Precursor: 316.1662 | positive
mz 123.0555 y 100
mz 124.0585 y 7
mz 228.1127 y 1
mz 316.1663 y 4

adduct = [M+H]+
formula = C17H21N3O3
fragments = 123.0555 C6H7N2O+
smiles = CCOC(=O)CCc1ccc(NC(=O)c2cc(C)n(C)n2)cc1
name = ethyl 3-[4-(1,5-dimethyl-1H-pyrazole-3-amido)phenyl]propanoate
instrument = Bruker timsTOF Pro 2
collision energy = 20/40/60 eV combined
ccs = 183.7
